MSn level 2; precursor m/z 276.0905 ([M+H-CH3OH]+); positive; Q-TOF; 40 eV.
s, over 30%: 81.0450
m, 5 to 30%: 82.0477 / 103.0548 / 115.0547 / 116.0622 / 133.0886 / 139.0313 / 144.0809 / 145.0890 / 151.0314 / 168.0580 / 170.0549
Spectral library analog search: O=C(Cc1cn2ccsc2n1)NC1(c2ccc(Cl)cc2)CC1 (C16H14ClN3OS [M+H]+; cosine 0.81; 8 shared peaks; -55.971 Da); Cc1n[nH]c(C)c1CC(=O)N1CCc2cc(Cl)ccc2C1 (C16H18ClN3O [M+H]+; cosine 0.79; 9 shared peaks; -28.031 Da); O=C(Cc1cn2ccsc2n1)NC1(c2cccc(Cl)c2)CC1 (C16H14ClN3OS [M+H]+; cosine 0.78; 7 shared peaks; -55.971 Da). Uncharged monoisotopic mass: 307.1088. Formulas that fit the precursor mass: C8H18ClN9S (0.0 ppm), C15H18ClN3O2 (+2.2 ppm), C9H18F4N3O2P (+7.0 ppm), C16H13N5O2 (+8.2 ppm); 41 CHNOPSFCl formulas within 10 ppm. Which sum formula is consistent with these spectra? C15H18ClN3O2. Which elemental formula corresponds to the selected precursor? C14H15ClN3O+. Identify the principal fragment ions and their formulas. 168.0580 C9H11ClN+; 116.0622 C9H8+; 81.0450 C4H5N2+. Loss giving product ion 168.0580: C5H4N2O. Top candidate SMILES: c1cc(Cl)ccc1C(OC)C(C)NC(=O)Cn1cccn1. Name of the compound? N-[1-(4-chlorophenyl)-1-methoxypropan-2-yl]-2-(1H-pyrazol-1-yl)acetamide.
